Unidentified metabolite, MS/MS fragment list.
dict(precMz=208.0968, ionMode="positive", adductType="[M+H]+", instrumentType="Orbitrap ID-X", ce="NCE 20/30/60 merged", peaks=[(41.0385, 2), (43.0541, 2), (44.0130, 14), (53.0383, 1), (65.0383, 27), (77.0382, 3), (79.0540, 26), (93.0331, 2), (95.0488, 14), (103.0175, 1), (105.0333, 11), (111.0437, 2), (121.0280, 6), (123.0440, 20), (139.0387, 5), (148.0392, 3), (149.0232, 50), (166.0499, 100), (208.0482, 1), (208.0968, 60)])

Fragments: 166.0499 C8H8NO3+, 149.0232 C8H5O3+, 123.0440 C7H7O2+, 79.0540 C6H7+, 44.0130 CH2NO+
Neutral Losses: C3H6 (propene) to 166.0499
Formula: C11H13NO3
Name: N-Isopropylterephthalamic acid
Smiles: CC(C)NC(=O)c1ccc(C(=O)O)cc1
